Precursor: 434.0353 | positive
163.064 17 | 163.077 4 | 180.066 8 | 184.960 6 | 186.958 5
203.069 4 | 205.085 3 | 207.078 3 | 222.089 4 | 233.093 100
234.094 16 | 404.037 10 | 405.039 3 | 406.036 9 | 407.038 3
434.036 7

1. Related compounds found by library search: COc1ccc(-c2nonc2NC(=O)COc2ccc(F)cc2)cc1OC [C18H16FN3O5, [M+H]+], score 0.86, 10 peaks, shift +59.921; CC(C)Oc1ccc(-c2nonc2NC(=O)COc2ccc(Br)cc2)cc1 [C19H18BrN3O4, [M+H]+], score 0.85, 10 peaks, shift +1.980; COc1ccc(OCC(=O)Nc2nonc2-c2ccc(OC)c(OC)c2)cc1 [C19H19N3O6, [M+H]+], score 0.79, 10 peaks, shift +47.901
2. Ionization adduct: [M+H]+
3. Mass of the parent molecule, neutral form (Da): 433.0273
4. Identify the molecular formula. C18H16BrN3O5
5. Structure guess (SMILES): COc1ccc(-c2nonc2NC(=O)COc2ccc(Br)cc2)cc1OC
6. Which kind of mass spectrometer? Bruker timsTOF Pro 2
7. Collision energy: 20 eV
8. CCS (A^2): 191.0
